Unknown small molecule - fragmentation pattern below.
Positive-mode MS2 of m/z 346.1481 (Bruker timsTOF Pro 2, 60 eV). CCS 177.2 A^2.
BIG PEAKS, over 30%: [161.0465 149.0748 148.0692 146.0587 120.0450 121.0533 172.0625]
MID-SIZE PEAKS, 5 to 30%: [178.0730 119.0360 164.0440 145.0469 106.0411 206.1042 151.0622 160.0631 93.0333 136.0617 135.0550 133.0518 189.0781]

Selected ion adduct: [M+H]+
Which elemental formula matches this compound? C17H17F2N5O
SMILES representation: CCn1cnc2c(N3CC(O)CC3c3ccc(F)c(F)c3)ncnc21
